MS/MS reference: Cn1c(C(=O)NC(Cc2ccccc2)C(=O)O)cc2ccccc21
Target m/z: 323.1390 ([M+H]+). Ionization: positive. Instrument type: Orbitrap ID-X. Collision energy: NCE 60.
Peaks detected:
'79.0539': 6 C6H7+, '89.0383': 69 C7H5+, '91.0539': 5 C7H7+, '117.0571': 5 C8H7N+, '130.0650': 30 C9H8N+, '132.0806': 13 C9H10N+, '146.0600': 6 C9H8NO+, '158.0600': 100 C10H8NO+
